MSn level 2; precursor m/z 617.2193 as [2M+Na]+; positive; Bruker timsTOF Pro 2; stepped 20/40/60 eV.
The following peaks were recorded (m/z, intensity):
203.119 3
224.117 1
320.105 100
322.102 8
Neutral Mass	297.1147
Formula	C13H19N3O3S
Precursor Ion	C26H38N6NaO6S2+
